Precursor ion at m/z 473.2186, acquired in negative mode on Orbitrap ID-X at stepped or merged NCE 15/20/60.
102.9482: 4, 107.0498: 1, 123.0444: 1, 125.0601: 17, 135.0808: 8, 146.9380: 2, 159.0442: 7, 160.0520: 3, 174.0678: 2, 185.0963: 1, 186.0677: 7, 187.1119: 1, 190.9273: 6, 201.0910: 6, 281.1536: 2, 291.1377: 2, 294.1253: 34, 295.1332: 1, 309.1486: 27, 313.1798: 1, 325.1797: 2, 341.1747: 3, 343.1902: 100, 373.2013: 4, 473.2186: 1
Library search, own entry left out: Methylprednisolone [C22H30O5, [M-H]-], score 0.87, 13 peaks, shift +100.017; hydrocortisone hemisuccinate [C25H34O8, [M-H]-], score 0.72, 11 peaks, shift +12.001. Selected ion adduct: [M-H]-. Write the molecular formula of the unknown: C26H34O8. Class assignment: Pregnane steroids. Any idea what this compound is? Methylprednisolone hemisuccinate. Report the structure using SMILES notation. CC1CC2C(C(O)CC3(C)C2CCC3(O)C(=O)COC(=O)CCC(=O)O)C2(C)C=CC(=O)C=C12.
